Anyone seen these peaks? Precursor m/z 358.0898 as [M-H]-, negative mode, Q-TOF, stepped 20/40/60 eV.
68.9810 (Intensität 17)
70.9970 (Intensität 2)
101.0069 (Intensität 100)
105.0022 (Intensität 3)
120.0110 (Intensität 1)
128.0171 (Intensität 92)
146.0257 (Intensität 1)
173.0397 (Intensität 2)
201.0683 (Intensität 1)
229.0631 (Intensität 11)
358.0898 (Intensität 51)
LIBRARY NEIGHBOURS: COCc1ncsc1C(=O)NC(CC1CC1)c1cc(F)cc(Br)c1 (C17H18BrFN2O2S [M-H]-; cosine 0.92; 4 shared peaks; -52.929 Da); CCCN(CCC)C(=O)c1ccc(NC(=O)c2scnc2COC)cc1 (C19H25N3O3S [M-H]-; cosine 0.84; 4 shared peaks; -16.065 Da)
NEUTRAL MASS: 359.0973
FORMULA: C14H21N3O4S2
FRAGMENTS: 128.0171 C5H6NOS-; 68.9810 C3HS-
NAME: N-[1-(cyclopropanesulfonyl)piperidin-4-yl]-4-(methoxymethyl)-1,3-thiazole-5-carboxamide
SMILES: COCc1ncsc1C(=O)NC1CCN(S(=O)(=O)C2CC2)CC1
